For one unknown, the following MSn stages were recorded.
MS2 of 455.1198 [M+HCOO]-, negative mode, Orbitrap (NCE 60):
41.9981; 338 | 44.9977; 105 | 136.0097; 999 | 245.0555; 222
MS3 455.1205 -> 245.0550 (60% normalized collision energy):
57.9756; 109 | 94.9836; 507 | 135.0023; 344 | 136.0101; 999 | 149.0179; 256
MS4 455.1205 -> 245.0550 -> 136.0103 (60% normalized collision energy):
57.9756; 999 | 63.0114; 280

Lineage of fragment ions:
C22H20FN4O4S- -(C9H10N2O4)-> C13H10FN2S- -(C7H6F)-> C6H4N2S-
{"formula": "C21H19FN4O2S", "smiles": "Cc1nn(Cc2ccc(F)cc2)c2sc(C(=O)NCCc3ccc(=O)[nH]c3)cc12"}
